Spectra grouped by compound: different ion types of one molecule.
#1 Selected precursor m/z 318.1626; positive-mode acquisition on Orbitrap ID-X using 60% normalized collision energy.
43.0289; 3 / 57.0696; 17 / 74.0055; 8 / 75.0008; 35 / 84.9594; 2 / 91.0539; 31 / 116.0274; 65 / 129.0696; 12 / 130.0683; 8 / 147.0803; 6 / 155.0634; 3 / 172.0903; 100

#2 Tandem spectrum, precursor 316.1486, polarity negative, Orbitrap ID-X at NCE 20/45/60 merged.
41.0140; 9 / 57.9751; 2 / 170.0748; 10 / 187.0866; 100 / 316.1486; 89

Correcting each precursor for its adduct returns 317.1553 from 318.1626 as [M+H]+; 317.1559 from 316.1486 as [M-H]-.
Q: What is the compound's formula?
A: C17H23N3OS
Q: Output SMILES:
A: CC(C)(C)Cc1nnc(NC(=O)CCCc2ccccc2)s1
